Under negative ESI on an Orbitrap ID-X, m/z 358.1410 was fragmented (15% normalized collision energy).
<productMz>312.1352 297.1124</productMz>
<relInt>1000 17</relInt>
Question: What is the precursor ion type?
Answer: [M+HCOO]-
Question: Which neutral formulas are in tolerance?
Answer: C17H19N3O3 (+0.5 ppm), C10H25ClN5O2P (-2.1 ppm), C11H25Cl2N5O (-2.6 ppm), C12H20ClN7O (+3.2 ppm); 18 CHNOPSFCl formulas within 5 ppm
Question: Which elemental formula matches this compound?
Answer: C17H19N3O3
Question: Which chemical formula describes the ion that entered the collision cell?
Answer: C18H20N3O5-
Question: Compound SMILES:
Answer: COc1cc2cc(C(=O)NCCn3cccc3)[nH]c2cc1OC
